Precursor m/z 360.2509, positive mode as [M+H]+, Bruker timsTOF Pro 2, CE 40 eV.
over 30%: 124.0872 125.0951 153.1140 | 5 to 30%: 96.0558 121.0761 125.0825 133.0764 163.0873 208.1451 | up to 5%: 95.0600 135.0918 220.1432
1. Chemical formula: C18H29N7O
2. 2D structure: C(C)N1C(=O)CCC(CNCc2c(C)nnn2CC)C1c1cnn(C)c1
